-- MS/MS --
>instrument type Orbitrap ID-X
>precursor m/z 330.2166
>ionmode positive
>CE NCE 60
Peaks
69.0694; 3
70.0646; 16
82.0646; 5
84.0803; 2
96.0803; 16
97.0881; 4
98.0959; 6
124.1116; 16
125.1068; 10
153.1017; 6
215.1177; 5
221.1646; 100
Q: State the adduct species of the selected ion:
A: [M+H]+
Q: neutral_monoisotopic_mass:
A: 329.2103
Q: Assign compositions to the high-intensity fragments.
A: 221.1646 C13H21N2O+; 125.1068 C7H13N2+; 124.1116 C8H14N+; 96.0803 C6H10N+; 70.0646 C4H8N+
Q: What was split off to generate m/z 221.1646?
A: C6H7NO
Q: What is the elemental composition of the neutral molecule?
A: C19H27N3O2
Q: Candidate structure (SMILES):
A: Cc1cc(OCC2CCN(C3CCN(C4CC4)C3=O)CC2)ccn1
